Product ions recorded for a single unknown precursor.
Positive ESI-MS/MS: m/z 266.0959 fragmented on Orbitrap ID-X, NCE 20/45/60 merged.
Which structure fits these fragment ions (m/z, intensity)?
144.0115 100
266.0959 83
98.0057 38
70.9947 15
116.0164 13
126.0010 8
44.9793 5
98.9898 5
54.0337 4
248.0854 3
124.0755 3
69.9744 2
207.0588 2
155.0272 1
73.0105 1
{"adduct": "[M+H]+", "neutral_mass": "265.0885", "precursor_ion": "C12H16N3O2S+", "fragments": "248.0854 C12H14N3OS+, 126.0010 C5H4NOS+, 124.0755 C7H10NO+, 98.0057 C4H4NS+, 54.0337 C3H4N+", "neutral_losses": "H2O (water) to 248.0854", "formula": "C12H15N3O2S", "rdbe": "7", "groups": "amide, lactam, pyrrolidine", "smiles": "Cc1cc(C(=O)N2CCC3(CNC(=O)C3)C2)ns1"}
